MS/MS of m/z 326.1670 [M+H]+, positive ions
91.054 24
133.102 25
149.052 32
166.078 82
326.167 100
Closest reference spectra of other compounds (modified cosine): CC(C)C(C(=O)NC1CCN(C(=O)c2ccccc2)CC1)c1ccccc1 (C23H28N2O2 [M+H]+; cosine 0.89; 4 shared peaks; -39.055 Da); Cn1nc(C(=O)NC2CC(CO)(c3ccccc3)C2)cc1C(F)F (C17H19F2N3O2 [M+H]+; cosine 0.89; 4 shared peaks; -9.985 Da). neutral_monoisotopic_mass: 325.1590. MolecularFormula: C19H20FN3O. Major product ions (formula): 166.078 C8H9FN3+; 149.052 C8H6FN2+; 133.102 C10H13+; 91.054 C7H7+. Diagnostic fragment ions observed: 91.054 = benzyl/tropylium. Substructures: amide; benzene ring; imidazole; aryl fluoride. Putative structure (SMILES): c1cc(F)cc2nc(CNC(=O)C(CCC)c3ccccc3)[nH]c12. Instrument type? Bruker timsTOF Pro 2. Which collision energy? 20 eV. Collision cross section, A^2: 183.2.
